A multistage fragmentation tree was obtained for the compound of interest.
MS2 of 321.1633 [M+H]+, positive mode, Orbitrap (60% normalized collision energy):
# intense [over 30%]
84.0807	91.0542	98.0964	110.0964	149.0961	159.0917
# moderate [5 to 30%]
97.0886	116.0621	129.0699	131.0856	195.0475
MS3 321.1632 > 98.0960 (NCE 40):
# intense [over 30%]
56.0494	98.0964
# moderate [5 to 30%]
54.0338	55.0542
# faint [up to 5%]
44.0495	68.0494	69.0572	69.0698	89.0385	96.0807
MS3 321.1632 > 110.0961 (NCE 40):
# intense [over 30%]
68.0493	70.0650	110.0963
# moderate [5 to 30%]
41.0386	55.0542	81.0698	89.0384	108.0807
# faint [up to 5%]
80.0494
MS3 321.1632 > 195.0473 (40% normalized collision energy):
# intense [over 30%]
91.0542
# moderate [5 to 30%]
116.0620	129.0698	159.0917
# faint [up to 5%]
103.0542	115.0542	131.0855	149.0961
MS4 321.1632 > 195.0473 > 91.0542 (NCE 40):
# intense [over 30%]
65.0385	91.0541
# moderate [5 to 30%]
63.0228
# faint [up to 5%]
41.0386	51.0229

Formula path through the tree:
C17H25N2O2S+ -(C11H13NO2S)-> C6H12N+
C17H25N2O2S+ -(C10H13NO2S)-> C7H12N+
C17H25N2O2S+ -(C7H14N2)-> C10H11O2S+ -(C3H4O2S)-> C7H7+
Question: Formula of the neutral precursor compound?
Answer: C17H24N2O2S
Question: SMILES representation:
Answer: O=S(=O)(c1ccc2c(c1)CCCC2)N1CC(N2CCCC2)C1
